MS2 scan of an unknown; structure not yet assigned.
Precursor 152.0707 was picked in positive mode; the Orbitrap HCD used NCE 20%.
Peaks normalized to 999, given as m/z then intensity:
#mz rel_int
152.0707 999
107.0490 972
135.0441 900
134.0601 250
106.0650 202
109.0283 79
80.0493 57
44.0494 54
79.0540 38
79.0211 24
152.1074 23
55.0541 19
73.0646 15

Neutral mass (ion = [M+H-H2O]+): 152.0707 + 17.0033 = 169.0740 Da.
There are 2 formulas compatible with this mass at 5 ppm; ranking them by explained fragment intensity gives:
C8H11NO3 +0.6 ppm, 99%
Fragment-based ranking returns C8H11NO3; error = +0.6 ppm, RDBE = 4.
The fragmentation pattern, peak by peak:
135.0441 C8H7O2+, loss of ammonia (H3N)
134.0601 C8H8NO+, loss of water (H2O)
109.0283 C6H5O2+, loss of C2H5N
107.0490 C7H7O+, loss of CH3NO
106.0650 C7H8N+, loss of CH2O2
79.0540 C6H7+, loss of C2H3NO2
44.0494 C2H6N+, loss of C6H4O2
Fragments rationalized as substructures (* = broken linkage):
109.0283 *c1ccc(O)c(O)c1
How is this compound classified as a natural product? Alkaloids; Tyrosine alkaloids
Structure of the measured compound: norepinephrine, C8H11NO3, NCC(O)c1ccc(O)c(O)c1.
